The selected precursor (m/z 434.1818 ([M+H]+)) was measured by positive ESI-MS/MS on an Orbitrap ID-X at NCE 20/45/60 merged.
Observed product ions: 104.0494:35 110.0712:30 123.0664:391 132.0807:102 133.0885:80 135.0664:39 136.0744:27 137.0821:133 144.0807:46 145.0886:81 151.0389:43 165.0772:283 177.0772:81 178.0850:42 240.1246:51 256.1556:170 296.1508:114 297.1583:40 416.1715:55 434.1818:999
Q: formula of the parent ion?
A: C23H24N5O4+
Q: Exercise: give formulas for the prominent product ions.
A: 296.1508 C16H18N5O+, 256.1556 C14H18N5+, 165.0772 C7H9N4O+, 137.0821 C6H9N4+, 123.0664 C5H7N4+
Q: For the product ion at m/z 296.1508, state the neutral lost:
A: C7H6O3
Q: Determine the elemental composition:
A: C23H23N5O4
Q: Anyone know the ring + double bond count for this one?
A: 15
Q: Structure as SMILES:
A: O=C(COc1ccc2c(c1)OCO2)Nc1cc(N2CCN(c3ccccc3)CC2)ncn1
